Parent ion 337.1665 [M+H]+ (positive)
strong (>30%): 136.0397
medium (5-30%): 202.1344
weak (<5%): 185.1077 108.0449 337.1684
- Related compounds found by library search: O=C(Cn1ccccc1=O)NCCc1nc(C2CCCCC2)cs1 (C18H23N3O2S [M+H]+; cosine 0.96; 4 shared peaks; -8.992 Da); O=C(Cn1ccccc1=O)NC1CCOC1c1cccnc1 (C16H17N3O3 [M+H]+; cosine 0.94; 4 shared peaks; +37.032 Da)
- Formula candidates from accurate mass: C13H26Cl2N6 (-1.1 ppm), C19H20N4O2 (+1.8 ppm), C16H30ClO3P (-8.6 ppm); 44 CHNOPSFCl formulas within 10 ppm
- Which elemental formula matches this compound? C19H20N4O2
- Write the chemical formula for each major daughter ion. 202.1344 C12H16N3+, 185.1077 C12H13N2+, 136.0397 C7H6NO2+, 108.0449 C6H6NO+
- What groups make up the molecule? amide, aniline nitrogen, nitrile, benzene ring, pyridine, piperidine
- What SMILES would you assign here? N#Cc1ccccc1N1CCCC(NC(=O)Cn2ccccc2=O)C1
- MS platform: Bruker timsTOF Pro 2
- CE: 20 eV
- Collision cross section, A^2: 177.4
